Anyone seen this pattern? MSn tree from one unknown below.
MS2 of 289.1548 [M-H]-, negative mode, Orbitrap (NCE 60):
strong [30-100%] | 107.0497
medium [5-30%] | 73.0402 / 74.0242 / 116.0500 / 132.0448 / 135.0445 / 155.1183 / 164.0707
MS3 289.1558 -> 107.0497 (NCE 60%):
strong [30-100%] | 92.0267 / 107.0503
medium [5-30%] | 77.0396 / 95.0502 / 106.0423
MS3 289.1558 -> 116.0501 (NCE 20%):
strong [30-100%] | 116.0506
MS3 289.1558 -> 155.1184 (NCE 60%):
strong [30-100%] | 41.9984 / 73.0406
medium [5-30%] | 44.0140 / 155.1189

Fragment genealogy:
C16H21N2O3- -(C9H14N2O2)-> C7H7O-
C16H21N2O3- -(C8H15NO3)-> C8H6N-
C16H21N2O3- -(C8H6O2)-> C8H15N2O-
Question: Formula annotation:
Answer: C16H22N2O3
Question: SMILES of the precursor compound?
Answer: Cc1ccc(O)c(C(=O)NCC(=O)NC2CCCCC2)c1
